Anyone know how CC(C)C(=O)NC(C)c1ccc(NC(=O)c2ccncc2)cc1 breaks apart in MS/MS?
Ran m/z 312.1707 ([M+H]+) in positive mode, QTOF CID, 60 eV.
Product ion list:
| m/z | rel. int. | ion |
|---|---|---|
| 77.039 | 14 | C6H5+ |
| 78.034 | 100 | C5H4N+ |
| 91.054 | 10 | C7H7+ |
| 93.070 | 6 |  |
| 103.055 | 14 | C8H7+ |
| 105.045 | 3 | C6H5N2+ |
| 106.029 | 46 | C6H4NO+ |
| 121.065 | 11 |  |
